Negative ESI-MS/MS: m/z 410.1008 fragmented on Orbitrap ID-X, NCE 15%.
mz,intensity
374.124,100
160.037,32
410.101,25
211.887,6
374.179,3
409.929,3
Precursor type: [M+Cl]-. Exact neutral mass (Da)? 375.1307. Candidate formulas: C18H16F3N5O (+1.9 ppm), C12H27ClN3O6P (-3.2 ppm), C9H23Cl2N9O3 (+3.5 ppm), C13H27Cl2N3O5 (-3.7 ppm), C20H17N5O3 (-4.6 ppm); 51 CHNOPSFCl formulas within 5 ppm. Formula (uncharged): C18H16F3N5O. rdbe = 12. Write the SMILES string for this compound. Cn1nc(-c2cccnc2)cc1CNC(=O)Nc1ccc(C(F)(F)F)cc1.
